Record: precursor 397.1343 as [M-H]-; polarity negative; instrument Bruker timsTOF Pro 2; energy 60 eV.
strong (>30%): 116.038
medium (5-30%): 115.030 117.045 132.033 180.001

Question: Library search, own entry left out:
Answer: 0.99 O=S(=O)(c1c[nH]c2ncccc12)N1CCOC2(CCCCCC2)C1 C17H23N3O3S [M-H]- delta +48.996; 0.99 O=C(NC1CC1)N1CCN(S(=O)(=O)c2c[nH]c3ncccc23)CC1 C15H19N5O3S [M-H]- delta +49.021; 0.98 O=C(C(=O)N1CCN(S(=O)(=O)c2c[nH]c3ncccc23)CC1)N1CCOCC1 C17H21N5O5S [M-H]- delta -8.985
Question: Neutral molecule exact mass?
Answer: 398.1413
Question: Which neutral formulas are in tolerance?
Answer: C20H22N4O3S (+0.8 ppm), C17H20F6N2O2 (-3.3 ppm), C16H28ClFN2O4S (-6.7 ppm), C11H25ClF2N4O7 (+9.0 ppm), C21H20F2N4S (+9.8 ppm); 145 CHNOPSFCl formulas within 10 ppm
Question: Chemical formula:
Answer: C20H22N4O3S
Question: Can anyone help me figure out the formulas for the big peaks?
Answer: 180.001 C7H4N2O2S-; 116.038 C7H4N2-; 115.030 C7H3N2-
Question: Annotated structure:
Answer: c1(C(=O)NCC2CCCCN2S(=O)(=O)c2c[nH]c3ncccc23)ccccc1
